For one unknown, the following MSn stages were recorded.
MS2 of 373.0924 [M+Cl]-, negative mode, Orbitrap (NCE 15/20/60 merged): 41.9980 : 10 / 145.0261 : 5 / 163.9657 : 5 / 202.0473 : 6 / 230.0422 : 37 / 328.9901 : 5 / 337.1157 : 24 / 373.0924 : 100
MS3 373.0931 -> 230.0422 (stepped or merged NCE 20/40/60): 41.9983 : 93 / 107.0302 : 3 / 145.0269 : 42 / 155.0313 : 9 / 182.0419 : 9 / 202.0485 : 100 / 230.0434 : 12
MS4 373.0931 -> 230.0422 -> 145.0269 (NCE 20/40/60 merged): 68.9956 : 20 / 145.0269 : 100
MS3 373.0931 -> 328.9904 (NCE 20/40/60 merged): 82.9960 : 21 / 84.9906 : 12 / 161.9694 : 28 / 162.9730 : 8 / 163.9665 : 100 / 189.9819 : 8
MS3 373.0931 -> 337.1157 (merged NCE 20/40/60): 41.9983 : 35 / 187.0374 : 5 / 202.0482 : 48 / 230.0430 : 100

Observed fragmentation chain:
C17H17ClF3N2O2- -(ClH)-> C17H16F3N2O2-
1. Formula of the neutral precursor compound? C17H17F3N2O2
2. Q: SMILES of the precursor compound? Cc1ccc(NC(=O)NCC(O)c2ccc(C(F)(F)F)cc2)cc1
